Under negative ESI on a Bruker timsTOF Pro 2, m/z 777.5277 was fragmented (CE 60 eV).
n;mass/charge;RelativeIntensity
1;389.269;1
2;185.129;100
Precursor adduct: [2M-H]-
What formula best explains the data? C22H35N3O3
Which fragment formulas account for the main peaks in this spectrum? 185.129 C9H17N2O2-
Structure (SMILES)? Cc1ccccc1C(NC(=O)N1CCCC(N(C)CC(=O)O)CC1)C(C)(C)C
Name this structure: 2-[(1-{[2,2-dimethyl-1-(2-methylphenyl)propyl]carbamoyl}azepan-4-yl)(methyl)amino]acetic acid
